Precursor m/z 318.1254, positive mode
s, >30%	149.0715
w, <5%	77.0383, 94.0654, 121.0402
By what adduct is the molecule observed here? [M+H]+. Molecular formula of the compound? C16H16FN3O3. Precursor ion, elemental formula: C16H17FN3O3+. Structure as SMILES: COC(=O)c1ccc(NC(=O)c2[nH]nc3c2CCCC3)cc1F. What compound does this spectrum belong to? methyl 2-fluoro-4-(4,5,6,7-tetrahydro-2H-indazole-3-amido)benzoate. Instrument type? Bruker timsTOF Pro 2. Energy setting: 40 eV. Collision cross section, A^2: 177.6.
